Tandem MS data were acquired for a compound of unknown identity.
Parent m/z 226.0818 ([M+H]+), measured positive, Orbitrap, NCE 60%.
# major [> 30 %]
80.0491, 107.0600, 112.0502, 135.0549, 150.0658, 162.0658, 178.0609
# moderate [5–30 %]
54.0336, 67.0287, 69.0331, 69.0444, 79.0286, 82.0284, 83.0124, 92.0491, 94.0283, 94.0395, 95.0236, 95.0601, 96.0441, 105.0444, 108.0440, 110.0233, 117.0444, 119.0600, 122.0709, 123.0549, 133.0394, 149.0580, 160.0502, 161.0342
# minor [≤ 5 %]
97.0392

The [M+H]+ assignment implies a neutral mass of 226.0818 - 1.0073 = 225.0745 Da.
Only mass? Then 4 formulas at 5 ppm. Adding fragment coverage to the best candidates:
C7H13F2N3OS -1.0 ppm, 27%
C9H11N3O4 -1.9 ppm, 97%
C10H12FN3S +4.1 ppm, 34%
C10H12FN3S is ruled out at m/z 135.0549, a fragment that C9H11N3O4 explains as C7H7N2O+.
Best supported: C9H11N3O4, mass error -1.9 ppm, RDBE 6.
The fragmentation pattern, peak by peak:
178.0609 C8H8N3O2+, loss of CH4O2
162.0658 C8H8N3O+, loss of CH4O3
150.0658 C7H8N3O+, loss of C2H4O3
135.0549 C7H7N2O+, loss of C2H5NO3
112.0502 C4H6N3O+, loss of C5H6O3
Which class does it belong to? Ethers
Best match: Ancitabine (C9H11N3O4), SMILES OCC1OC2C(Oc3nc(=N)ccn32)C1O
